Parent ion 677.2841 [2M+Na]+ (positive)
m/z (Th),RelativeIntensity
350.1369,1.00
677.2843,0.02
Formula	C19H21NO4
Precursor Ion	C38H42N2NaO8+
Fragments	350.1369 C19H21NNaO4+
Instrument	Bruker timsTOF Pro 2
Collision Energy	stepped 20/40/60 eV
Ccs	259.9
